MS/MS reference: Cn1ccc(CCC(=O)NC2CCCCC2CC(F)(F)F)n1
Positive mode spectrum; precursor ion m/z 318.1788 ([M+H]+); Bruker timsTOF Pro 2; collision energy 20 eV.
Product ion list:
95.0609=0.053,109.0766=0.037,136.0877=0.106,137.0718=1.000,318.1795=0.839
